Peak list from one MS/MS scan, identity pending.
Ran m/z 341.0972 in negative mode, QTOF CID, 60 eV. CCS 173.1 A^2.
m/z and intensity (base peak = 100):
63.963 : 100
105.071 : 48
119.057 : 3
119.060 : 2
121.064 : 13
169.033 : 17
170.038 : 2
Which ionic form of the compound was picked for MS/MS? [M-H]-. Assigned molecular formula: C18H18N2O3S. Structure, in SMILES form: Cc1ccc(S(=O)(=O)Nc2c(C)noc2-c2ccccc2)cc1C. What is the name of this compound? 3,4-dimethyl-N-(3-methyl-5-phenyl-1,2-oxazol-4-yl)benzene-1-sulfonamide.
